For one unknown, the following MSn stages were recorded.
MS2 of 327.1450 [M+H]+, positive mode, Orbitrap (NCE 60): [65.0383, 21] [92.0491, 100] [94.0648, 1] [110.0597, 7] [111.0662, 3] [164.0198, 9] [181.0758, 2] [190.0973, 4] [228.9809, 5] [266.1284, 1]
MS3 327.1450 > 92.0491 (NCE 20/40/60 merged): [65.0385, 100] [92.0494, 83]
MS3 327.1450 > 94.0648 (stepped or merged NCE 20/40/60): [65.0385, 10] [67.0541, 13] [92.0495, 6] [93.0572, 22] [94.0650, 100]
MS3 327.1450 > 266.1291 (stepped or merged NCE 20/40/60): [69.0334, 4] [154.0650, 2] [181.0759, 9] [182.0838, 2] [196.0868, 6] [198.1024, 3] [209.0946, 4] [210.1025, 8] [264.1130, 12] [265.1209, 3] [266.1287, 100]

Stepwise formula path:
C17H19N4O3+ -(C11H13N3O3)-> C6H6N+
C17H19N4O3+ -(C11H11N3O3)-> C6H8N+
C17H19N4O3+ -(CH3NO2)-> C16H16N3O+
- Assigned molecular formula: C17H18N4O3
- Translate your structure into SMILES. O=C(NCc1ccnc(N2CCCC2=O)c1)OCc1cccnc1
